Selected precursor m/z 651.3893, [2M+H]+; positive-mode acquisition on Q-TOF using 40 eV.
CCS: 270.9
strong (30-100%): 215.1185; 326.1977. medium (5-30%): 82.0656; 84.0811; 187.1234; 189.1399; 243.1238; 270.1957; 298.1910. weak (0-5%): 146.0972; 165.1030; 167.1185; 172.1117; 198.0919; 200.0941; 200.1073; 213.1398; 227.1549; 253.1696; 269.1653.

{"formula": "C18H23N5O", "smiles": "Cc1ccc2c(c1)N(C(=O)c1nnn(C3CCNCC3)c1C)CC2"}
